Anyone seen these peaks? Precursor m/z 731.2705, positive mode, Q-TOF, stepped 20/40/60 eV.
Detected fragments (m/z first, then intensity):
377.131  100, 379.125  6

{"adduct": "[2M+Na]+", "neutral_mass": "354.1413", "formula": "C17H23FN2O3S", "precursor_ion": "C34H46F2N4NaO6S2+"}
